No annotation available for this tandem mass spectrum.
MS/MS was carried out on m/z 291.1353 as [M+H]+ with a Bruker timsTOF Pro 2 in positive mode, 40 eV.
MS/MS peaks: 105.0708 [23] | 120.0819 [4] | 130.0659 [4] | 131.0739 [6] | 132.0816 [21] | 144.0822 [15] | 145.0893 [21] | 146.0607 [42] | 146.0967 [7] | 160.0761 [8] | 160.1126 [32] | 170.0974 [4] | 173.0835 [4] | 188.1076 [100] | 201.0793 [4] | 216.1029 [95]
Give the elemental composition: C15H18N2O4
How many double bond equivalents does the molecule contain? 8
Structure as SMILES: C1CN(c2cc(C)cc(C)c2)C(=O)C1C(=O)NCC(=O)O
